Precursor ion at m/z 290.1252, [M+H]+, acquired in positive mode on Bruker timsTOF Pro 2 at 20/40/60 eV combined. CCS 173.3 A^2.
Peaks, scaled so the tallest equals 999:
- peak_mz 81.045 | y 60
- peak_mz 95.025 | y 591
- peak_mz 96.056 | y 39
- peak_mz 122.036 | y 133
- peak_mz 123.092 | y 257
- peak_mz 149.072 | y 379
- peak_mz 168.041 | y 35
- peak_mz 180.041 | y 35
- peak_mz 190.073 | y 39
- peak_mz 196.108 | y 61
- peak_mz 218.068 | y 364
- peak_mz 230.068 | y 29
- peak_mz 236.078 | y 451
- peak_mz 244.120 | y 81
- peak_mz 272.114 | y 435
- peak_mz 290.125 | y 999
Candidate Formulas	C13H15N5O3 (+1.5 ppm), C10H16FN5O4 (-2.5 ppm), C13H23NO2S2 (+3.1 ppm), C9H19F3N3O2P (+4.2 ppm), C8H21F2N5S2 (-9.4 ppm); 26 CHNOPSFCl formulas within 10 ppm
Formula	C13H15N5O3
Name	2-{3-[1-(cyclopropylmethyl)-1H-pyrazole-4-amido]-1H-pyrazol-1-yl}acetic acid
Smiles	n1(CC(=O)O)ccc(NC(=O)c2cnn(CC3CC3)c2)n1
